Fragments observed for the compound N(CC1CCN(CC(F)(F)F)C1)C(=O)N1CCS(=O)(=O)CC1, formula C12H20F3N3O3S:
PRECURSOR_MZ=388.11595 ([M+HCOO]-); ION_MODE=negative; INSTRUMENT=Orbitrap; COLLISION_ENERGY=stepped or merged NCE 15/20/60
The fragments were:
41.99836 [5.8][CNO-] 44.99788 [24.4] 63.96233 [43.8][O2S-] 64.97012 [6.1][HO2S-] 70.06612 [3.5][C4H8N-] 134.02766 [59.6][C4H8NO2S-] 342.11006 [100.0][C12H19F3N3O3S-] 388.11571 [3.9]
